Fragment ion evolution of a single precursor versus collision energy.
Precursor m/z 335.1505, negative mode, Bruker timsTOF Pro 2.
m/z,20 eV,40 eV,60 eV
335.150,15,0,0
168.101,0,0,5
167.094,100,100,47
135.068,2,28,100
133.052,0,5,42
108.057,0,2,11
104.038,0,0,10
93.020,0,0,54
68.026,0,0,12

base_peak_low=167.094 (C7H11N4O-); base_peak_high=135.068 (C6H7N4-)
adduct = [M-H]-
fragments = 167.094 C7H11N4O-, 135.068 C6H7N4-, 133.052 C6H5N4-, 108.057 C5H6N3-, 93.020 C3HN4-, 68.026 C2H2N3-
formula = C19H20N4O2
smiles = n1cnc(C2CC(OC)CN2C(=O)Cc2ccc3ccccc3c2)[nH]1
name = 1-[(2S,4R)-4-methoxy-2-(1H-1,2,4-triazol-5-yl)pyrrolidin-1-yl]-2-(naphthalen-2-yl)ethan-1-one
